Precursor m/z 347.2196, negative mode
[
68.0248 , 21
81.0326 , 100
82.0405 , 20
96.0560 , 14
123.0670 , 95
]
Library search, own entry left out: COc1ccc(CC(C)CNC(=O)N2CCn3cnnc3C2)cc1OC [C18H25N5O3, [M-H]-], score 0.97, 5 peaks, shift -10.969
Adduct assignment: [M-H]-
Suggest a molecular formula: C17H28N6O2
Identify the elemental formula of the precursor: C17H27N6O2-
Candidate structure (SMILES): C(=O)(NCC1(N2CCOCC2)CCCCC1)N1CCn2cnnc2C1
MS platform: Orbitrap ID-X
Which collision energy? NCE 60
